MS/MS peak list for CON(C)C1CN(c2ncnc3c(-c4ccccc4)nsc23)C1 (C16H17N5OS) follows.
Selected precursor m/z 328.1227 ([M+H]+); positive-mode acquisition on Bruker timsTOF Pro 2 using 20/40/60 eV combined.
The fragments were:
  ion 83.9905: 49
  ion 104.0499: 103
  ion 111.0014: 80
  ion 135.9971: 50 <C5H2N3S+>
  ion 138.0125: 148 <C5H4N3S+>
  ion 163.0080: 31 <C6H3N4S+>
  ion 212.0287: 33 <C11H6N3S+>
  ion 225.0358: 72
  ion 229.0548: 31 <C11H9N4S+>
  ion 241.0550: 999 <C12H9N4S+>
  ion 243.0536: 60
  ion 328.1236: 424 <C16H18N5OS+>
